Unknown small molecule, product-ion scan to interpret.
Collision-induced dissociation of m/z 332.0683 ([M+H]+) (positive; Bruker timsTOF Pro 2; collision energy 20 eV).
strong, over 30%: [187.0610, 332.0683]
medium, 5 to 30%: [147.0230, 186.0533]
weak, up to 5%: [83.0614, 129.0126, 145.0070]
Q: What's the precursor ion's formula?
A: C13H13F3N3O2S+
Q: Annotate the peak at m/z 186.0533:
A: C9H7F3N+
Q: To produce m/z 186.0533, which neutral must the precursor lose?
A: C4H6N2O2S
Q: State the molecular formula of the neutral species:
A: C13H12F3N3O2S
Q: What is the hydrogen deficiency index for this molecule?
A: 8
Q: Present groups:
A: aniline nitrogen, sulfonamide, benzene ring, imidazole, trifluoromethyl
Q: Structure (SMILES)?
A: Cn1cnc(S(=O)(=O)N2CCc3c2cccc3C(F)(F)F)c1
Q: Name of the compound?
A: 1-[(1-methyl-1H-imidazol-4-yl)sulfonyl]-4-(trifluoromethyl)-2,3-dihydro-1H-indole
